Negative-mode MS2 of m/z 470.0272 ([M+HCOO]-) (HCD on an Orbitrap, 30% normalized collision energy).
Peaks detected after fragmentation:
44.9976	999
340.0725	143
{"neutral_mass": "425.0288", "formula": "C18H17FINO2", "rdbe": "10", "smiles": "C#CCOc1c(I)cc(CNc2ccc(F)cc2)cc1OCC", "name": "N-[3-ethoxy-5-iodo-4-(2-propynyloxy)benzyl]-N-(4-fluorophenyl)amine"}
